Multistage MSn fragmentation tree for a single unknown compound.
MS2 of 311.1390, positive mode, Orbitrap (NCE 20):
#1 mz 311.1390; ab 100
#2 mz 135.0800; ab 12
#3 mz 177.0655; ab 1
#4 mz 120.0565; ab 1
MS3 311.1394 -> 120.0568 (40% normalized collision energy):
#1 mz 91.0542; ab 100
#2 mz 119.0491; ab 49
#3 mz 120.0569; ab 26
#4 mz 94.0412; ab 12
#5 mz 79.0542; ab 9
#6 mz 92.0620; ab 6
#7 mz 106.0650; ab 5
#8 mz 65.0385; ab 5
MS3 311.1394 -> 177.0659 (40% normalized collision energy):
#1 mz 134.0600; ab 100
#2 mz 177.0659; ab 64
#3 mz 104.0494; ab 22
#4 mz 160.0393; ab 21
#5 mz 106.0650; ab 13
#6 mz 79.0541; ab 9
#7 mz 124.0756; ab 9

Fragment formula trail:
C18H19N2O3+ -(C10H11N2O2)-> C8H8O+
C18H19N2O3+ -(C9H10O)-> C9H9N2O2+
ADDUCT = [M+H]+
FORMULA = C18H18N2O3
SMILES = COc1ccc(CCNC(=O)c2cc3nc(C)ccc3o2)cc1
